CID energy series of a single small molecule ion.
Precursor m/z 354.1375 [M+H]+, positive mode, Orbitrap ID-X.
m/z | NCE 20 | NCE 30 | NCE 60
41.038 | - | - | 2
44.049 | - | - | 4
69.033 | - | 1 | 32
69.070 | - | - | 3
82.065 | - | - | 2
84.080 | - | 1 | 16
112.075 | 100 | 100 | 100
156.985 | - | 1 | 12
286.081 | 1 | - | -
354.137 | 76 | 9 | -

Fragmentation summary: 156.985 C7H3ClFO+, 112.075 C6H10NO+, 84.080 C5H10N+, 69.033 C4H5O+
Neutral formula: C17H21ClFN3O2
Q: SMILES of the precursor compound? O=C1CCCN1CCN1CCN(C(=O)c2ccc(Cl)cc2F)CC1
